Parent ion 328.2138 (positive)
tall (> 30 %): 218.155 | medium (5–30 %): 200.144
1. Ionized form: [M+H]+
2. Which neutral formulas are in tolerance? C18H25N5O (+1.9 ppm), C13H25F4N5 (+5.9 ppm), C11H30N5O4P (+9.1 ppm); 17 CHNOPSFCl formulas within 10 ppm
3. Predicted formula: C18H25N5O
4. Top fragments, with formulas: 218.155 C14H20NO+, 200.144 C14H18N+
5. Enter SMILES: Cc1cccc(CC2(O)CCN(Cc3nnnn3C3CC3)CC2)c1
6. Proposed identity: 1-[(1-cyclopropyl-1H-1,2,3,4-tetrazol-5-yl)methyl]-4-[(3-methylphenyl)methyl]piperidin-4-ol
7. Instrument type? Bruker timsTOF Pro 2
8. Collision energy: 20 eV
9. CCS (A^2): 188.2
